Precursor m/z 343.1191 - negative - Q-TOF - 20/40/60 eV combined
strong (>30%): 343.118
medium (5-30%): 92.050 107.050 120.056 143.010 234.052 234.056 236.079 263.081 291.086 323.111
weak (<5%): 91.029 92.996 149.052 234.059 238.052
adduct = [M-H]-
formula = C15H16F4N4O
smiles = COC1CN(Cc2cc(C(F)(F)F)ccc2F)CC1c1c[nH]nn1
name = 4-[(3S,4S)-1-{[2-fluoro-5-(trifluoromethyl)phenyl]methyl}-4-methoxypyrrolidin-3-yl]-1H-1,2,3-triazole
